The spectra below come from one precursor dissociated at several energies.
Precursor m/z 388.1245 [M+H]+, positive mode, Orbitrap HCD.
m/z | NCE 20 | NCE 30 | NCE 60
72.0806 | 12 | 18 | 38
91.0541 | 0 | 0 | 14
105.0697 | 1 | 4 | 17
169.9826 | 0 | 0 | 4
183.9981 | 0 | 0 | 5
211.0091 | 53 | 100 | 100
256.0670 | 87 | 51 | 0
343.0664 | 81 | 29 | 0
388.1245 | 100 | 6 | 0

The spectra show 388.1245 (C20H23ClN3OS+) as the strongest signal at low energy, with 211.0091 (C9H8ClN2S+) taking its place at high energy.
Suggest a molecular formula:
C20H22ClN3OS
What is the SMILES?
CN(C)CCN(C(=O)CCc1ccccc1)c1nc2c(Cl)cccc2s1
